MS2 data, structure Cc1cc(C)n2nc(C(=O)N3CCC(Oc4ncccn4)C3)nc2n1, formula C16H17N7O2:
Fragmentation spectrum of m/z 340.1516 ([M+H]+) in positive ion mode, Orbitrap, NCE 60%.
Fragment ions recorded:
# Dominant (>30%)
193.0716
# Intermediate (5-30%)
96.0440; 97.0392; 125.0705; 175.0613
# Minor (<5%)
66.0335; 107.0599; 120.0552
